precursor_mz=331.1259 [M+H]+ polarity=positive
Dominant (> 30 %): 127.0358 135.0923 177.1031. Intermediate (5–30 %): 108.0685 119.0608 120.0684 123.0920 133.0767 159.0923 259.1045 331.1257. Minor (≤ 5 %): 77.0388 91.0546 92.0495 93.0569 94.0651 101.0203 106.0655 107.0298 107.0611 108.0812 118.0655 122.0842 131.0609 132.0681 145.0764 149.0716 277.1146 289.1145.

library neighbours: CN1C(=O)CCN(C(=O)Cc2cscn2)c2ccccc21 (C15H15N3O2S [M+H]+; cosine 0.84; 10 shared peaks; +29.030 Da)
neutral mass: 330.1180
formula: C18H16F2N2O2
precursor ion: C18H17F2N2O2+
fragments: 127.0358 C7H5F2+, 120.0684 C7H8N2+, 119.0608 C7H7N2+
smiles: CN1C(=O)CCN(C(=O)Cc2cccc(F)c2F)c2ccccc21
name: 5-[2-(2,3-difluorophenyl)acetyl]-1-methyl-2,3,4,5-tetrahydro-1H-1,5-benzodiazepin-2-one
instrument: Bruker timsTOF Pro 2
collision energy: stepped 20/40/60 eV
ccs: 170.4
